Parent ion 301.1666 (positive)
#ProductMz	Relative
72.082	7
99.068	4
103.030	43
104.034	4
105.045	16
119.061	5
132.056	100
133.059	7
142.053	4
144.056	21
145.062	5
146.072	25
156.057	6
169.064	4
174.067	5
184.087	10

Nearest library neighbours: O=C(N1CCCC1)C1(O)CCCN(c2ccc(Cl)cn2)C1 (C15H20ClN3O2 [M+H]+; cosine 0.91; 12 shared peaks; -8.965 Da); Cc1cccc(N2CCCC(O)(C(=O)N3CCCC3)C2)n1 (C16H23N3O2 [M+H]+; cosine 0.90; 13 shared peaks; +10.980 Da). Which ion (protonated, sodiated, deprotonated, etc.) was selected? [M+H]+. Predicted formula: C16H20N4O2. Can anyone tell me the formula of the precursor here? C16H21N4O2+. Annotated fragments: 184.087 C11H10N3+; 156.057 C9H6N3+; 146.072 C8H8N3+; 144.056 C8H6N3+; 132.056 C7H6N3+; 105.045 C6H5N2+; 103.030 C6H3N2+; 72.082 C4H10N+. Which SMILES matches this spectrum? c1cc(C#N)cc(N2CCCC(O)(C(=O)N3CCCC3)C2)n1. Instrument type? Bruker timsTOF Pro 2. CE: 60 eV. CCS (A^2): 172.6.
